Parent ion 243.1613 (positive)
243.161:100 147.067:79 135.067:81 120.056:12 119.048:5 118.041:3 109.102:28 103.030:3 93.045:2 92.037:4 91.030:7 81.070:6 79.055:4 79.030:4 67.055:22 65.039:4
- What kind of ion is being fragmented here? [M+H]+
- Possible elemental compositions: C14H18N4 (+3.6 ppm), C13H23ClN2 (-3.9 ppm), C8H20F2N4O2 (-5.8 ppm); 5 CHNOPSFCl formulas within 10 ppm
- Best-fit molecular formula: C14H18N4
- Propose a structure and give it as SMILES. Cc1cc(C#N)c(NCCC2=CCCCC2)nn1
- Instrument: Bruker timsTOF Pro 2
- Energy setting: stepped 20/40/60 eV
- Collision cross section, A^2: 157.4
